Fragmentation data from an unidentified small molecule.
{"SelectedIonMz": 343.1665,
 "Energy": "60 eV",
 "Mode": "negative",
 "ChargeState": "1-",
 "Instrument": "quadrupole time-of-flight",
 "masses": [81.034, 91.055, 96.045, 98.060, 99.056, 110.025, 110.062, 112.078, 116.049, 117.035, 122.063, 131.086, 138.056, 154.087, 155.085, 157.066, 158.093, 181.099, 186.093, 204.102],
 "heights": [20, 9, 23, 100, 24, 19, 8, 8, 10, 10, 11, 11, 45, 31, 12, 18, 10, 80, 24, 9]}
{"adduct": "[M-H]-", "formula": "C19H24N2O4", "smiles": "O=C(O)c1ccccc1C1CCN(C(=O)CN2CCCCC2=O)CC1"}
